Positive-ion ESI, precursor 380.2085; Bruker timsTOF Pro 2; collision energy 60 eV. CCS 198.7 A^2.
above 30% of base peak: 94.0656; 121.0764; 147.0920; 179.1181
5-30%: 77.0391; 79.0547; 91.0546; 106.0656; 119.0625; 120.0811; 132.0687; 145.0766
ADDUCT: [M+H]+
NEUTRAL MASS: 379.2008
PRECURSOR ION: C21H26N5O2+
FRAGMENTS: 179.1181 C10H15N2O+; 147.0920 C9H11N2+; 132.0687 C8H8N2+; 121.0764 C7H9N2+; 120.0811 C8H10N+; 106.0656 C7H8N+; 91.0546 C7H7+; 77.0391 C6H5+
DIAGNOSTIC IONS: 91.0546 = benzyl/tropylium, 77.0391 = phenyl
FORMULA: C21H25N5O2
RDBE: 12
GROUPS: amide, methoxy, benzene ring, pyrazole
SMILES: COCCn1cc2c(n1)C(NC(=O)c1cnn(Cc3ccccc3)c1)CCC2
NAME: 1-benzyl-N-[2-(2-methoxyethyl)-4,5,6,7-tetrahydro-2H-indazol-7-yl]-1H-pyrazole-4-carboxamide
